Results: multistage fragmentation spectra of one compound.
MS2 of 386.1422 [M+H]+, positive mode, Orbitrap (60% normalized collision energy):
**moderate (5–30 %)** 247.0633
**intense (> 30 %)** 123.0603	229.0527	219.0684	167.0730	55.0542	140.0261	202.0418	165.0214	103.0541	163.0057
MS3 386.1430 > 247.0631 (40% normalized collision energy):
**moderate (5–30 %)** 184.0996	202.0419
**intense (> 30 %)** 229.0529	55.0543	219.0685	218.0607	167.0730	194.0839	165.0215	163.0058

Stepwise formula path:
C21H22ClFN3O+ -(C8H10FN)-> C13H12ClN2O+
FORMULA: C21H21ClFN3O
SMILES: c1cc(N2CCC(C(=O)NCCc3ccccc3F)CC2)c(C#N)cc1Cl
